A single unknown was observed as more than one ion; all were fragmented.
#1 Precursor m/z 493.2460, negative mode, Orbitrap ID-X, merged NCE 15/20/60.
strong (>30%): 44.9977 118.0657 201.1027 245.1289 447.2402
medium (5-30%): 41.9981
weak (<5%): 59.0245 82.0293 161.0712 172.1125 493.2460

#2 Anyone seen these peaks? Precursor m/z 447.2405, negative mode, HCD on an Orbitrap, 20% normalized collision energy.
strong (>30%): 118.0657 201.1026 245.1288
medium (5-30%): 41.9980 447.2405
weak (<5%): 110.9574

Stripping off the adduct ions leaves 448.2478 from 493.2460 as [M+HCOO]-; 448.2478 from 447.2405 as [M-H]-.
Formula: C26H32N4O3
Fragments: from the [M+HCOO]- precursor, 447.2402 C26H31N4O3-; 245.1289 C14H17N2O2-; 201.1027 C12H13N2O-; 118.0657 C8H8N-; 41.9981 CNO-
Smiles: c1cccc(C2CN(C(=O)NC(C)c3ccc(NC(=O)NC4CC4)cc3)C3CCOCC23)c1
